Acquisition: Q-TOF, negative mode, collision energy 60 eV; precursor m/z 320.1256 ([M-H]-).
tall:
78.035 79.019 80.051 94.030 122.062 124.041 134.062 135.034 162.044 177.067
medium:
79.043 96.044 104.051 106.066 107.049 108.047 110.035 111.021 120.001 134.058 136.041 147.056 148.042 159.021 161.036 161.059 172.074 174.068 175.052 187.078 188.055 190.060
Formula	C15H19N3O5
Groups	carboxylic acid; amide; furan
Smiles	Cc1cc(C(=O)NC(C)c2nc(C(C)(C)C)no2)oc1C(=O)O
Name	5-{[1-(3-tert-butyl-1,2,4-oxadiazol-5-yl)ethyl]carbamoyl}-3-methylfuran-2-carboxylic acid
